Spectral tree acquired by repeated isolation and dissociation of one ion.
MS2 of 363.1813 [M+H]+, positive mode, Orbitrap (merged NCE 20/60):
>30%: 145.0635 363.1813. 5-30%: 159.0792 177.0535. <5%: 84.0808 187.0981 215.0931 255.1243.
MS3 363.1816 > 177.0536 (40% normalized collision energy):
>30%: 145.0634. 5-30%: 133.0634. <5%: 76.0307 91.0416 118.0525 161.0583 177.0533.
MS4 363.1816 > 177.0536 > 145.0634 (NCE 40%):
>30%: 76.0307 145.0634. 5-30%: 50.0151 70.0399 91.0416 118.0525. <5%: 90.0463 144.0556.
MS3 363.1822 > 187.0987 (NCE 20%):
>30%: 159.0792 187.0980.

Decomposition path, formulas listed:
C21H23N4O2+ -(C11H12O2)-> C10H11N4+
{"formula": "C21H22N4O2", "smiles": "c1cc(C(=O)N2CCC(C(O)c3ccccc3)CC2)ccc1-n1cnnc1"}
